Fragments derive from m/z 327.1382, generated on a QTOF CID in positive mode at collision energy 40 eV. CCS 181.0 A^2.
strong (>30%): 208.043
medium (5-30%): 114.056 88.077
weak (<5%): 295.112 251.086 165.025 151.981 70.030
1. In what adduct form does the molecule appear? [M+H]+
2. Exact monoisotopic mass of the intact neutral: 326.1300
3. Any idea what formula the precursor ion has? C15H23N2O4S+
4. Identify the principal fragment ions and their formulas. 208.043 C10H10NO2S+; 151.981 C6H2NO2S+; 114.056 C5H8NO2+; 88.077 C4H10NO+; 70.030 C3H4NO+
5. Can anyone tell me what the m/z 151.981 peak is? C6H2NO2S+
6. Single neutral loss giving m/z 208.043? C5H13NO2
7. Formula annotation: C15H22N2O4S
8. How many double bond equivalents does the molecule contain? 6
9. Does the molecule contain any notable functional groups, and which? ester, methoxy, urea, morpholine, thiophene
10. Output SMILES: COC(=O)c1cc(C(C)(C)C)sc1NC(=O)N1CCOCC1
11. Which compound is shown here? methyl 5-tert-butyl-2-[(morpholine-4-carbonyl)amino]thiophene-3-carboxylate
